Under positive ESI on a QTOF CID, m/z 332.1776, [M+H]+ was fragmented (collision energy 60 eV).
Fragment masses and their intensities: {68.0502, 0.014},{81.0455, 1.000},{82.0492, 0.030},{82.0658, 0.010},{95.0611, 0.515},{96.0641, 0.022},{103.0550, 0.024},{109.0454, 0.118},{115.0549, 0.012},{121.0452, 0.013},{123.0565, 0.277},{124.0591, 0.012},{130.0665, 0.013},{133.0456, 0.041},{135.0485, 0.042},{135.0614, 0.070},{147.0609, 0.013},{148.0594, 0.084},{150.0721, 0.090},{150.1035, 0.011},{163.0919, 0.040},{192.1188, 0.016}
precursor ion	C18H23FN3O2+
fragments	163.0919 C11H12F+, 150.0721 C9H9FN+, 135.0614 C9H8F+, 133.0456 C9H6F+, 109.0454 C7H6F+
formula	C18H22FN3O2
rdbe	9
smiles	O=C(CCc1cnc[nH]1)N1CCC(O)(Cc2ccccc2F)CC1
